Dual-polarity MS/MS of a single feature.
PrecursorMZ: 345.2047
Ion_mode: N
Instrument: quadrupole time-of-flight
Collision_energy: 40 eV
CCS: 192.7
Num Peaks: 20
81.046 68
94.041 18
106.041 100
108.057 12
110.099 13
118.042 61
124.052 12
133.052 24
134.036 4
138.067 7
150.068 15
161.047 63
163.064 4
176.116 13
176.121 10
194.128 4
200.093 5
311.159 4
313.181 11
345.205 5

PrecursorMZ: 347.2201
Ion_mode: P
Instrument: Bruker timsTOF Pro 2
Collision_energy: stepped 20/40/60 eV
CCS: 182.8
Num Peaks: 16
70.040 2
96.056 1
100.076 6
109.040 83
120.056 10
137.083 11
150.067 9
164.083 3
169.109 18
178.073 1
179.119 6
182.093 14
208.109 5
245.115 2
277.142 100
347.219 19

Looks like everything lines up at 346.2120 from 345.2047 as [M-H]-; 346.2128 from 347.2201 as [M+H]+ neutral.
{"formula": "C17H26N6O2", "fragments": "from the [M-H]- precursor, 161.047 C7H5N4O-, 133.052 C6H5N4-, 118.042 C6H4N3-, 106.041 C5H4N3-, 81.046 C4H5N2-", "name": "5-[(2S,4R)-4-methoxy-1-[3-methyl-1-(pentan-3-yl)-1H-pyrazole-5-carbonyl]pyrrolidin-2-yl]-1H-1,2,4-triazole", "smiles": "n1c(C)cc(C(=O)N2CC(OC)CC2c2ncn[nH]2)n1C(CC)CC"}
